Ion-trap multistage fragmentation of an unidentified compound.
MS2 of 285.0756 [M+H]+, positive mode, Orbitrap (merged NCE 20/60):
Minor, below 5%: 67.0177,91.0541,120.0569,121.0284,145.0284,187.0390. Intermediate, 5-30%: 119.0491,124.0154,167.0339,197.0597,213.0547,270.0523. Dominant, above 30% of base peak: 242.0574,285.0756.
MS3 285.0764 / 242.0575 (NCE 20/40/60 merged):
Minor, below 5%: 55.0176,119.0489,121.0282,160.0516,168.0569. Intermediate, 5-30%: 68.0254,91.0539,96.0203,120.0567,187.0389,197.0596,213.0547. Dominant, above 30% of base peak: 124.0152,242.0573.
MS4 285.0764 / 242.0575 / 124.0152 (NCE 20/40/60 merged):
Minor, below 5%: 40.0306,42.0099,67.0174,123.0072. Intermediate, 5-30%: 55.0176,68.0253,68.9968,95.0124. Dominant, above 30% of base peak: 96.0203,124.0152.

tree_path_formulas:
C16H13O5+, minus C2H3O gives C14H10O4+
Formula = C16H12O5
Class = O-methylated flavonoids
Np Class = Shikimates and Phenylpropanoids > Flavonoids > Flavones
Smiles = COc1cc(O)c2c(=O)cc(-c3ccc(O)cc3)oc2c1
Name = Genkwanin
